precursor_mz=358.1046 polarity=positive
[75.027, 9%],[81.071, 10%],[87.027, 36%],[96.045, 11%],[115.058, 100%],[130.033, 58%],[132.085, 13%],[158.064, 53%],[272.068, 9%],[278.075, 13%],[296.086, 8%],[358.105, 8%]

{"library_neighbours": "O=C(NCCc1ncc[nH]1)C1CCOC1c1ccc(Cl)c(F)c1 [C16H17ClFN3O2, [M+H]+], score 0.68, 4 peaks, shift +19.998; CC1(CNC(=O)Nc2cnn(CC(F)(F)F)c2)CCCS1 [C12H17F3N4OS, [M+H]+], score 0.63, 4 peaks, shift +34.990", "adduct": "[M+H]+", "formula": "C17H21ClFNO2S", "precursor_ion": "C17H22ClFNO2S+", "fragments": "296.086 C15H19ClNOS+, 278.075 C15H14ClFNO+, 272.068 C13H16ClFNS+, 132.085 C6H14NS+, 115.058 C6H11S+, 96.045 C5H6NO+, 87.027 C4H7S+, 75.027 C3H7S+", "rdbe": "7", "smiles": "CCSC1(CNC(=O)C2CCOC2c2ccc(Cl)c(F)c2)CC1", "instrument": "Bruker timsTOF Pro 2", "collision_energy": "20/40/60 eV combined", "ccs": "186.3"}
